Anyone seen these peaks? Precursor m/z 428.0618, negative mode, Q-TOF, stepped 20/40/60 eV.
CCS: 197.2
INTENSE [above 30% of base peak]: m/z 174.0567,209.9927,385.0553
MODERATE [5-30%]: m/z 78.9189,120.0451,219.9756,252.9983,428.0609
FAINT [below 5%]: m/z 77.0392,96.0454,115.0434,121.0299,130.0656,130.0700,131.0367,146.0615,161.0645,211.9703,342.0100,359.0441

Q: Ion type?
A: [M-H]-
Q: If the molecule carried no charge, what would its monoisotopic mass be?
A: 429.0688
Q: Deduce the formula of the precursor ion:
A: C20H19BrN3O3-
Q: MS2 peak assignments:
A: 385.0553 C19H18BrN2O2-; 209.9927 C9H9BrN-; 174.0567 C10H8NO2-; 120.0451 C7H6NO-; 78.9189 Br-
Q: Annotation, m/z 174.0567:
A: C10H8NO2-
Q: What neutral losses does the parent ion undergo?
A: CHNO (isocyanic acid) to 385.0553
Q: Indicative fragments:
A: 78.9189 = bromide
Q: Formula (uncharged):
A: C20H20BrN3O3
Q: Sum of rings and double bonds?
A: 12
Q: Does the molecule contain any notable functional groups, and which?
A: amide; lactam; benzene ring; piperazine; aryl bromide
Q: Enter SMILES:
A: c1(C2C(=O)NCCN2C(=O)C(C)NC(=O)c2ccccc2)ccc(Br)cc1
